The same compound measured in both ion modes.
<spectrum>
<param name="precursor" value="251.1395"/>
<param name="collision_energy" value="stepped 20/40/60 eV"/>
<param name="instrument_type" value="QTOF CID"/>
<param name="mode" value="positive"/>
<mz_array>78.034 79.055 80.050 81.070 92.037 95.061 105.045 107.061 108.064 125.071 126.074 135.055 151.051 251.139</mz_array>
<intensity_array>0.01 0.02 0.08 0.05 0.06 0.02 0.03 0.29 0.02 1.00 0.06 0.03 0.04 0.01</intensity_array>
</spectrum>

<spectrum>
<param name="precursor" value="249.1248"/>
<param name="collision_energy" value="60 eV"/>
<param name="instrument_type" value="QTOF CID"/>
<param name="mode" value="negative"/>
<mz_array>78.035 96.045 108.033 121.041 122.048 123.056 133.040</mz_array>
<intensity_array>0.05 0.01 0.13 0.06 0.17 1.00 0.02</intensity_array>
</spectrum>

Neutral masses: 250.1322 from 251.1395 as [M+H]+, 250.1321 from 249.1248 as [M-H]-.
Q: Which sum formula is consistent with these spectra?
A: C13H18N2O3
Q: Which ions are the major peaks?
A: from the [M+H]+ precursor, 125.071 C6H9N2O+, 107.061 C6H7N2+, 92.037 C5H4N2+, 81.070 C6H9+, 80.050 C5H6N+
Q: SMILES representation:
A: Cc1ccc(NC(=O)C(C)(O)C2CCC2)c(O)n1
Q: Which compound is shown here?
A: 2-cyclobutyl-2-hydroxy-N-(2-hydroxy-6-methylpyridin-3-yl)propanamide
